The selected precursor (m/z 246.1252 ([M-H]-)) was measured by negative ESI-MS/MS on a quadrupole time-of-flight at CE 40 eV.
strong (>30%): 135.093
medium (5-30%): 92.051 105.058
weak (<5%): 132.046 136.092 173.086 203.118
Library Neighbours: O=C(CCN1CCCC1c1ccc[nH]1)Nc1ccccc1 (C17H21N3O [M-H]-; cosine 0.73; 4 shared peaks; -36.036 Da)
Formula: C13H17N3O2
Fragments: 135.093 C8H11N2-, 105.058 C7H7N-, 92.051 C6H6N-
Smiles: CNCc1cccc(NC(=O)C2(C(N)=O)CC2)c1
